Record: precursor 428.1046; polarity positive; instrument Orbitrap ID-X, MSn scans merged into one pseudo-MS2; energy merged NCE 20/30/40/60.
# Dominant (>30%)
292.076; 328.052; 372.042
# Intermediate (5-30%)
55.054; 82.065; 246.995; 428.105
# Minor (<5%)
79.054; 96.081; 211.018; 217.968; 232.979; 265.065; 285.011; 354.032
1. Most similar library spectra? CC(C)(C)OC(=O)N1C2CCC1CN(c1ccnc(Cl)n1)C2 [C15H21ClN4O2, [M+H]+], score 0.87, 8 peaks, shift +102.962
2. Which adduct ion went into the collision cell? [M+H]+
3. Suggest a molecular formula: C18H20Cl2FN5O2
4. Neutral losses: C4H8 (butene) to 372.042, C5H8O2 (a Boc group, as isobutene + CO2) to 328.052
5. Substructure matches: carbamate; pyridine; piperazine; pyrrolidine; pyrimidine; aryl fluoride; aryl chloride
6. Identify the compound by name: TERT-BUTYL 3-(2,7-DICHLORO-8-FLUOROPYRIDO[4,3-D]PYRIMIDIN-4-YL)-3,8-DIAZABICYCLO[3.2.1]OCTANE-8-CARBOXYLATE
7. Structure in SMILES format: CC(C)(C)OC(=O)N1C2CCC1CN(c1nc(Cl)nc3c(F)c(Cl)ncc13)C2
